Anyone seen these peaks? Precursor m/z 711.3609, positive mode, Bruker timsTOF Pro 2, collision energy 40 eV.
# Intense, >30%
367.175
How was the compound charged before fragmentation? [2M+Na]+. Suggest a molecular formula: C18H24N4O3.
